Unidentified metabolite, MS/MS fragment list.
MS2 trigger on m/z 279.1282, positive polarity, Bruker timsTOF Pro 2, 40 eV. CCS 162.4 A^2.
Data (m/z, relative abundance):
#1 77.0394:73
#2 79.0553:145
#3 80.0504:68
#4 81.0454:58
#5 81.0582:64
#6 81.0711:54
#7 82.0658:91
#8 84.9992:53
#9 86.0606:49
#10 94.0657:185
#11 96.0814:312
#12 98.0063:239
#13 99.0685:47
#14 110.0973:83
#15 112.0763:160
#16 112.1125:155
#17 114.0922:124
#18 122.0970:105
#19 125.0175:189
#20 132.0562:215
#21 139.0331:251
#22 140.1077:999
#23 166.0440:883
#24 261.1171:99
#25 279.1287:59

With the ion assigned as [M+H]+, the free molecule has mass 279.1282 - 1.0073 = 278.1209.
Searched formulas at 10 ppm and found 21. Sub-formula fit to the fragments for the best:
C10H19FN4O2S -1.3 ppm, 77%
C13H18N4OS +2.8 ppm, 100%
C12H20ClFN2O2 +4.3 ppm, 88%
C11H20FN2O3P +4.9 ppm, 89%
C10H16F2N4O3 +6.7 ppm, 85%
Flag: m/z 98.0063 has no C11H20FN2O3P-derived formula; C13H18N4OS gives C4H4NS+.
The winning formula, C13H18N4OS, shows a +2.8 ppm deviation and RDBE 7.
Fragment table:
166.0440 C7H8N3S+, loss of C6H11NO
140.1077 C8H14NO+, loss of C5H5N3S
139.0331 C6H7N2S+, loss of C7H12N2O
125.0175 C5H5N2S+, loss of C8H14N2O
112.1125 C7H14N+, loss of C6H5N3OS
112.0763 C6H10NO+, loss of C7H9N3S
98.0063 C4H4NS+, loss of C9H15N3O
96.0814 C6H10N+, loss of C7H9N3OS
94.0657 C6H8N+, loss of C7H11N3OS
Fragmentation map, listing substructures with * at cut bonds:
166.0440 *CCNc1snc(C)c1C#N
140.1077 *CCN1CC2CCC(C1)O2
139.0331 *CCNc1snc(C)c1*
125.0175 *c1snc(C)c1C#N
Answer: C13H18N4OS, Cc1nsc(NCCN2CC3CCC(C2)O3)c1C#N
